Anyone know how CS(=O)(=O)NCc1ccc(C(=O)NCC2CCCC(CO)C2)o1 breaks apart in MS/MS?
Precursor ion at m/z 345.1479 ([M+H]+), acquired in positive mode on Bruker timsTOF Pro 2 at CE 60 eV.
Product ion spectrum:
strong (>30%): 122.0241 [C6H4NO2+]
medium (5-30%): 81.0334 [C5H5O+] 94.0291 [C5H4NO+] 95.0130 [C5H3O2+]
weak (<5%): 67.0540 [C5H7+] 79.0176 [C5H3O+] 79.0540 [C6H7+] 81.0694 [C6H9+] 96.0446 [C5H6NO+] 109.0288 [C6H5O2+] 124.0397 [C6H6NO2+] 202.0167 [C7H8NO4S+]
